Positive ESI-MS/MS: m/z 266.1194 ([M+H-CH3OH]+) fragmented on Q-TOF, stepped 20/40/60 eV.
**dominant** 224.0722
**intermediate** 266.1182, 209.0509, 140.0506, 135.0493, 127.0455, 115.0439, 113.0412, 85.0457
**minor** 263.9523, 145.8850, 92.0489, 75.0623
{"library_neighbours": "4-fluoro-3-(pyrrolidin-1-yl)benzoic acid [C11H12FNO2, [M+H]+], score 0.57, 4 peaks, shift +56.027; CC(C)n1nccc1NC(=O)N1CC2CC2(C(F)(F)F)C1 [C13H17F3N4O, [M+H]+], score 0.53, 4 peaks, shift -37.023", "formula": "C15H20FNO4", "precursor_ion": "C14H17FNO3+", "neutral_losses": "C3H6 (propene) to 224.0722", "smiles": "c1(N(C(=O)CCC(=O)OC)C(C)C)ccc(OC)c(F)c1"}
